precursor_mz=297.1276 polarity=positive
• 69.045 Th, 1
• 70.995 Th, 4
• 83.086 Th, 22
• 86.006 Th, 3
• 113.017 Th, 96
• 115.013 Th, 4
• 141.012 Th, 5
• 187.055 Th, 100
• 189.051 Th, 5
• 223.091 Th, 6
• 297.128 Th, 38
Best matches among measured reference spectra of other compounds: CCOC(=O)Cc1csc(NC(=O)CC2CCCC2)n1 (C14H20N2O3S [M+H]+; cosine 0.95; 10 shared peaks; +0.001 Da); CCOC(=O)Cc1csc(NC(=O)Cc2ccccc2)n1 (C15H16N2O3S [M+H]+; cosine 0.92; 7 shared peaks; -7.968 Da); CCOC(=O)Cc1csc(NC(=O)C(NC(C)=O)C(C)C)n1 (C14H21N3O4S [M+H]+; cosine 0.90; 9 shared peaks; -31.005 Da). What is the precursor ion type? [M+H]+. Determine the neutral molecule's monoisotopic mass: 296.1195. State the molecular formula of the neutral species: C14H20N2O3S. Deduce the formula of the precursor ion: C14H21N2O3S+. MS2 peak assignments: 223.091 C11H15N2OS+, 187.055 C7H11N2O2S+, 141.012 C5H5N2OS+, 113.017 C4H5N2S+, 83.086 C6H11+. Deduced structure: CCOC(=O)Cc1csc(NC(=O)C2CCCCC2)n1. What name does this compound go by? ethyl 2-(2-cyclohexaneamido-1,3-thiazol-4-yl)acetate. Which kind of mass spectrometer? Bruker timsTOF Pro 2. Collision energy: 20/40/60 eV combined. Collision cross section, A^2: 174.8.
